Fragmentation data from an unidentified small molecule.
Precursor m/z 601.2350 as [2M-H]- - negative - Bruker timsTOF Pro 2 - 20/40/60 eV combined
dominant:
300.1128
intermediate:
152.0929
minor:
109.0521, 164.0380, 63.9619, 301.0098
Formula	C11H19N5O3S
Smiles	O=S(=O)(CC1CCOC1)N1CCN(c2nc[nH]n2)CC1
Name	1-[(oxolan-3-yl)methanesulfonyl]-4-(1H-1,2,4-triazol-3-yl)piperazine
